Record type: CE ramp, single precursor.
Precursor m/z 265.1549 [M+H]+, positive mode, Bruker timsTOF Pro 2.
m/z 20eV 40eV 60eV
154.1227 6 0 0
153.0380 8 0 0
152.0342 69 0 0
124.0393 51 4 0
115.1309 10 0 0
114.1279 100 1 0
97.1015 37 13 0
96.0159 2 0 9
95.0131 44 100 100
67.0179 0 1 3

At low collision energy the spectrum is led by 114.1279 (C7H16N+); at high energy, 95.0131 (C5H3O2+) takes over.
1. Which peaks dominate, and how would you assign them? 152.0342 C7H6NO3+; 124.0393 C6H6NO2+; 114.1279 C7H16N+; 97.1015 C7H13+; 95.0131 C5H3O2+
2. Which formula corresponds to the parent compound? C14H20N2O3
3. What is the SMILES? N(CC(=O)NC1CCCCC1C)C(=O)c1ccoc1
